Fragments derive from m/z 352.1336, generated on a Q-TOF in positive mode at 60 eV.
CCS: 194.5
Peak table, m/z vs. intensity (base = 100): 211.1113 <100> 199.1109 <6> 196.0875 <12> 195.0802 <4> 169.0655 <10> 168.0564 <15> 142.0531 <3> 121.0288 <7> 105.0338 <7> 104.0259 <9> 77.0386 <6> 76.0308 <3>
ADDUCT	[M+H]+
FORMULA	C16H21N3O4S
SMILES	COCCS(=O)(=O)c1ccc(C(=O)Nc2cc(C(C)C)n[nH]2)cc1
